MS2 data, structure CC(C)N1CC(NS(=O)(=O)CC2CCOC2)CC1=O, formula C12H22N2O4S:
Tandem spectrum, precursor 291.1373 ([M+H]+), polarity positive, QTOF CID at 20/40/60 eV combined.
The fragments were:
strong (>30%): 291.1380 [C12H23N2O4S+]
medium (5-30%): 83.0502 [C5H7O+] 84.0453 [C4H6NO+] 126.0918 [C7H12NO+] 143.1185 [C7H15N2O+] 149.0273 [C5H9O3S+]
weak (<5%): 67.0554 [C5H7+] 85.0657 [C5H9O+] 101.0716 [C4H9N2O+] 155.1187 249.0915 [C9H17N2O4S+]
